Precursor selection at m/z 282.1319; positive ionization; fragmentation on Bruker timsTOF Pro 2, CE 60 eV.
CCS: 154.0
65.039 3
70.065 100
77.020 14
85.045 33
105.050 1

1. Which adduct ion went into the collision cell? [M+H]+
2. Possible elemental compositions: C15H20FNOS (-1.2 ppm), C8H20N5O4P (-2.4 ppm), C12H18F3NO3 (+2.7 ppm); 15 CHNOPSFCl formulas within 10 ppm
3. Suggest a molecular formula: C12H18F3NO3
4. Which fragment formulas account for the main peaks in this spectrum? 85.045 C5H6F+; 77.020 C3H3F2+; 70.065 C4H8N+; 65.039 C5H5+
5. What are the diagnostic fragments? 70.065 = pyrrolinium (proline/pyrrolidine immonium)
6. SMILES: CC(C)(CC(=O)N1CCCC1CC(=O)O)C(F)(F)F
